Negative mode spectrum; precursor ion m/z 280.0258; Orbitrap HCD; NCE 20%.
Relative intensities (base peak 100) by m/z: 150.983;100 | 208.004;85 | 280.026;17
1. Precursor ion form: [M-H]-
2. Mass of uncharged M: 281.0333
3. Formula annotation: C10H10F3NO3S
4. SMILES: CN(CCC(=O)O)C(=O)c1ccsc1C(F)(F)F
